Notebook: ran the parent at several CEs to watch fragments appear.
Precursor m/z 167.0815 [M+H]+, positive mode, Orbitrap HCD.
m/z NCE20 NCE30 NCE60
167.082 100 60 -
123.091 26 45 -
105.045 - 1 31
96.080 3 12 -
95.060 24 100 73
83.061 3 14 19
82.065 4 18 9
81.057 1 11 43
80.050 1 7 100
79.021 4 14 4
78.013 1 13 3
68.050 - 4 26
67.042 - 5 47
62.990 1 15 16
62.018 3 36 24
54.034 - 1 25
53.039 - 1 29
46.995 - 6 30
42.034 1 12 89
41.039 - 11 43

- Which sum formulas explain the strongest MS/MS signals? 123.091 C7H11N2+; 105.045 C6H5N2+; 95.060 C5H7N2+; 83.061 C4H7N2+; 41.039 C3H5+
- Best-fit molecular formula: C8H10N2O2
- Identify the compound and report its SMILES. OC(=O)c1c(C2CC2)cnn1C
